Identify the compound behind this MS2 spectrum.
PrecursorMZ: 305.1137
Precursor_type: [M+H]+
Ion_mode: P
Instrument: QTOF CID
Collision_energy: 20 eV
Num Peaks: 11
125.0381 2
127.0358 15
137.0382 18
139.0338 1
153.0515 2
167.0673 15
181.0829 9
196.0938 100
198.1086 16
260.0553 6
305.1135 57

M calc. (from [M+H]+): 305.1137 - 1.0073 = 304.1064 Da
There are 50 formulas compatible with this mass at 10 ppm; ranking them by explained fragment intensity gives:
C11H12F4N6 +1.5 ppm, 100%
C13H18F2N2O2S +2.4 ppm, 100%
C8H14ClFN10 -3.7 ppm, 100%
Peak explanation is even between C13H18F2N2O2S and C11H12F4N6. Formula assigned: C13H18F2N2O2S (+2.4 ppm, RDBE 5).
Interpreting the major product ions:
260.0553 C11H12F2NO2S+, loss of dimethylamine or ethylamine (C2H7N)
198.1086 C11H14F2N+, loss of C2H5NO2S
196.0938 C11H12F2N+, loss of C2H7NO2S
181.0829 C11H11F2+, loss of C2H8N2O2S
167.0673 C10H9F2+, loss of C3H10N2O2S
137.0382 C3H9N2O2S+, loss of C10H10F2
127.0358 C7H5F2+, loss of C6H14N2O2S
Substructure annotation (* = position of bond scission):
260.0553 *S(=O)(=O)N1CCCC(c2cc(F)ccc2F)C1
198.1086 *N1CCCC(c2cc(F)ccc2F)C1
196.0938 *N1CCCC(c2cc(F)ccc2F)C1
181.0829 *CCCC(C*)c1cc(F)ccc1F
Record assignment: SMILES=CCNS(=O)(=O)N1CCCC(c2cc(F)ccc2F)C1; formula=C13H18F2N2O2S
